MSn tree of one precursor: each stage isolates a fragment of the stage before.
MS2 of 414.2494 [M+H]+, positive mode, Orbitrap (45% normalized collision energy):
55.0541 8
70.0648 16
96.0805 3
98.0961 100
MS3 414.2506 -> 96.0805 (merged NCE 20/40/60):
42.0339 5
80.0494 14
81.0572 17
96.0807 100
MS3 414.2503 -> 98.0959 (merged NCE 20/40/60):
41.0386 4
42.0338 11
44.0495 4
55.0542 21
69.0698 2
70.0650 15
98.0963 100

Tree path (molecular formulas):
C22H32N5O3+ -(C16H22N4O3)-> C6H10N+
C22H32N5O3+ -(C16H20N4O3)-> C6H12N+
Empirical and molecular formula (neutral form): C22H31N5O3
Identify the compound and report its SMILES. CCn1c(=O)[nH]c2cc(C(=O)N(C)C3CCN(C4CCN(C)CC4)C3)ccc2c1=O
